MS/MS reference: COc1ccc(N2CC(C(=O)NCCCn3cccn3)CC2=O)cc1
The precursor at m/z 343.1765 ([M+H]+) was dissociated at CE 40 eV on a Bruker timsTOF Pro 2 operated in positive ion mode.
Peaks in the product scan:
# short
108.057, 121.053
# medium
109.077, 112.040, 140.071
# tall
136.076
Collision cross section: 174.3
